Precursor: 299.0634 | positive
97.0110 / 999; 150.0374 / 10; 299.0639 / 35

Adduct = [M+H]+
Formula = C11H14N4O2S2
Groups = sulfonamide, thiophene
Smiles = O=S(=O)(NCc1cn(Cc2cccs2)nn1)C1CC1
Instrument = Bruker timsTOF Pro 2
Collision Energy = 20 eV
Ccs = 167.4
